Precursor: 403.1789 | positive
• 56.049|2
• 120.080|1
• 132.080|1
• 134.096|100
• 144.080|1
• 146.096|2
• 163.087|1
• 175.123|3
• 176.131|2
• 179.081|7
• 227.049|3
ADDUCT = [M+H]+
NEUTRAL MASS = 402.1726
CANDIDATE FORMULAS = C20H26N4O3S (-2.3 ppm), C12H24F6N4O4 (+3.6 ppm), C13H26N10OS2 (-4.0 ppm), C14H32Cl2N6OS (-4.8 ppm); 61 CHNOPSFCl formulas within 5 ppm
FORMULA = C20H26N4O3S
GROUPS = lactam; aniline nitrogen; sulfonamide; benzene ring; piperazine
SMILES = Cc1ccccc1N1CCN(S(=O)(=O)c2cc3n(c2)CCCN(C)C3=O)CC1
NAME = 2-METHYL-8-{[4-(2-METHYLPHENYL)PIPERAZIN-1-YL]SULFONYL}-1H,2H,3H,4H,5H-PYRROLO[1,2-A][1,4]DIAZEPIN-1-ONE
INSTRUMENT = Orbitrap ID-X
COLLISION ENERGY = NCE 60%
